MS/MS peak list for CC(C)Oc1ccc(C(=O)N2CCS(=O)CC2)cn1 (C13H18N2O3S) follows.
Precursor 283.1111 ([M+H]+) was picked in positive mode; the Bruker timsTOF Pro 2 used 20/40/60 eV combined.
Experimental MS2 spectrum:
BIG PEAKS [>30%] | 122.0240 241.0648
MID-SIZE PEAKS [5-30%] | 94.0287 120.0477
SMALL PEAKS [<5%] | 66.0338 102.0372 109.0526 140.0349 148.0398 165.0668 243.0623 283.1124
